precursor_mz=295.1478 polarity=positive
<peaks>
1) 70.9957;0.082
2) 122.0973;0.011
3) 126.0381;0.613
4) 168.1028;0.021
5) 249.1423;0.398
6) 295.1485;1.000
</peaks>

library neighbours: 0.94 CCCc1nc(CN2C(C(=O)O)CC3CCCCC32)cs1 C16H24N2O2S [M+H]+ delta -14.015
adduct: [M+H]+
formula: C15H22N2O2S
neutral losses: CH2O2 (formic acid (or H2O + CO)) to 249.1423
smiles: CCc1nc(CN2C(C(=O)O)CC3CCCCC32)cs1
instrument: Bruker timsTOF Pro 2
collision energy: 20/40/60 eV combined
ccs: 165.4
